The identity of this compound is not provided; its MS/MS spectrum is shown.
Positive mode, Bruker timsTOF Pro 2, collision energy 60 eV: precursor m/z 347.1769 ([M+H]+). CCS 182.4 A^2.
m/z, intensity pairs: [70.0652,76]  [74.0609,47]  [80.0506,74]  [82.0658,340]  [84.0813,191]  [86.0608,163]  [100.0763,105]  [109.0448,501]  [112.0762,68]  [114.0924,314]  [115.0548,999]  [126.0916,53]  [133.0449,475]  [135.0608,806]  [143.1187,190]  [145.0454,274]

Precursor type [M+H]+; M(neutral) = 347.1769 - 1.0073 = 346.1696 Da.
Within 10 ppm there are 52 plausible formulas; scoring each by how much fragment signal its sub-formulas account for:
C12H23FN8OS -1.0 ppm, 94%
C19H23FN2O3 +1.0 ppm, 100%
C19H26N2O2S -5.4 ppm, 94%
C12H20F2N8O2 +5.5 ppm, 94%
C19H23FN2O3 explains m/z 145.0454 as C10H6F+, a fragment for which C19H26N2O2S has no subformula.
C19H23FN2O3 is favoured by the fragmentation data (+1.0 ppm; RDBE 9).
Interpretation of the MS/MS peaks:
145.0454 C10H6F+, loss of C9H18N2O3
135.0608 C9H8F+, loss of C10H16N2O3
133.0449 C9H6F+, loss of C10H18N2O3
115.0548 C9H7+, loss of C10H17FN2O3
114.0924 C6H12NO+, loss of C13H12FNO2
109.0448 C7H6F+, loss of C12H18N2O3; fluorobenzyl
82.0658 C5H8N+, loss of C14H16FNO3
The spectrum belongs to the C19H23FN2O3 compound c1(C=CCC(=O)N2CCC3OCCN(C(C)=O)C3C2)ccccc1F.
Similar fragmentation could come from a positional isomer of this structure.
